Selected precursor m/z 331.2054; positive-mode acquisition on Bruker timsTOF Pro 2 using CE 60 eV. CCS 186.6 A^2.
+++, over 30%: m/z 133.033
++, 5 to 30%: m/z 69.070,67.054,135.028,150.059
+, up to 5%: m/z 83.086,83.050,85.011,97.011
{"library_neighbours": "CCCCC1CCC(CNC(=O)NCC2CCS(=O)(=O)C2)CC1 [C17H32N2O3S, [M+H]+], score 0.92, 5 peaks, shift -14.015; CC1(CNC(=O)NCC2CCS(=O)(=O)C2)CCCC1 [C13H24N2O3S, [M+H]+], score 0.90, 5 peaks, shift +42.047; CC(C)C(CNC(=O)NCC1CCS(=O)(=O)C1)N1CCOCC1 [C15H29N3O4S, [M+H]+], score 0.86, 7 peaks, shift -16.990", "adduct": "[M+H]+", "formula": "C16H30N2O3S", "fragments": "133.033 C5H9O2S+, 69.070 C5H9+, 67.054 C5H7+", "groups": "sulfone; urea", "smiles": "CC(CCC1CCCCC1)NC(=O)NCC1CCS(=O)(=O)C1"}
